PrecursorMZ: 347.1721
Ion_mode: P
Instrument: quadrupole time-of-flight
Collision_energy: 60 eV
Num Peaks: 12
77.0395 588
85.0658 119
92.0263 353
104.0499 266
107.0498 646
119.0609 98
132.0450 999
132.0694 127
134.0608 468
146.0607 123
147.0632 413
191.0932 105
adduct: [M+H]+
neutral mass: 346.1641
precursor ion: C17H23N4O4+
fragments: 191.0932 C9H11N4O+; 107.0498 C7H7O+; 85.0658 C5H9O+; 77.0395 C6H5+
diagnostic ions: 77.0395 = phenyl
formula: C17H22N4O4
rdbe: 9
groups: amide; methoxy; benzene ring
smiles: COc1cccc(-n2cc(NC(=O)C(C)OCC3CCCO3)nn2)c1
name: N-[1-(3-methoxyphenyl)-1H-1,2,3-triazol-4-yl]-2-[(oxolan-2-yl)methoxy]propanamide
